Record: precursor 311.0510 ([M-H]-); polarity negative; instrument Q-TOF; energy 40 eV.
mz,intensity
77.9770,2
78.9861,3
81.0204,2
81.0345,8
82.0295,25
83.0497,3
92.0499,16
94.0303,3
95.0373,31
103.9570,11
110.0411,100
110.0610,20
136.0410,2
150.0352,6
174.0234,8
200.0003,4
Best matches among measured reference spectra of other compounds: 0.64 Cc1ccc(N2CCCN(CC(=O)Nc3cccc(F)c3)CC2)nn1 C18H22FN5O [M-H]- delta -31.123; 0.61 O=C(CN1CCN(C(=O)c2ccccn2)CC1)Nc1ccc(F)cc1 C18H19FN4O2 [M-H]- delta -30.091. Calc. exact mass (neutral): 312.0580. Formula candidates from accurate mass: C13H13FN2O4S (+0.9 ppm), C24H8O (+2.4 ppm), C10H14F2N2O5S (-2.8 ppm), C11H18FO5PS (-4.4 ppm), C7H16Cl2F2N4O3 (+4.9 ppm); 78 CHNOPSFCl formulas within 10 ppm. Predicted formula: C13H13FN2O4S. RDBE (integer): 8. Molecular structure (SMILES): Cc1cc(CS(=O)(=O)CC(=O)Nc2ccccc2F)no1.
